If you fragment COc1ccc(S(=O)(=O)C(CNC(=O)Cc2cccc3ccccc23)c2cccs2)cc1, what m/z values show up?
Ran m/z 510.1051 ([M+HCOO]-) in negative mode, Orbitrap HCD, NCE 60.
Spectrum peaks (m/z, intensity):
[41.998,12] [CNO-]  [44.998,80]  [141.070,29] [C11H9-]  [171.011,100] [C7H7O3S-]  [267.015,4] [C12H11O3S2-]
